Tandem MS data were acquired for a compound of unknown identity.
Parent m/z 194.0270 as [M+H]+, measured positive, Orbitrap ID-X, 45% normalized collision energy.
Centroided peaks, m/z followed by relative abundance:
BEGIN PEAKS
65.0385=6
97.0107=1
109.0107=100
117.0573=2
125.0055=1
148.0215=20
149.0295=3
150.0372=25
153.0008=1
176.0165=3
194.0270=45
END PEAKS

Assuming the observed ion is [M+H]+, M is 194.0270 - 1.0073 = 193.0197 Da.
Only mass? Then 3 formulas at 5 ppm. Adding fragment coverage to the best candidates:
C9H7NO2S -0.1 ppm, 100%
C7HF2N5 -1.4 ppm, 0%
C4H8ClN5S +4.3 ppm, 0%
C7HF2N5 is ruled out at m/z 150.0372, a fragment that C9H7NO2S explains as C8H8NS+.
Preferred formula C9H7NO2S -- -0.1 ppm, RDBE 7, strongest fragment support.
Identify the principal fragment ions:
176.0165 C9H6NOS+, loss of water (H2O)
150.0372 C8H8NS+, loss of carbon dioxide (CO2)
148.0215 C8H6NS+, loss of formic acid (or H2O + CO) (CH2O2)
Structural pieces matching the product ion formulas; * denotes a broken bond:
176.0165 *C(=O)c1ccc2nc(C)sc2c1
150.0372 *c1ccc2nc(C)sc2c1
148.0215 *c1ccc2nc(C)sc2c1
These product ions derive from Cc1nc2ccc(C(=O)O)cc2s1, molecular formula C9H7NO2S.
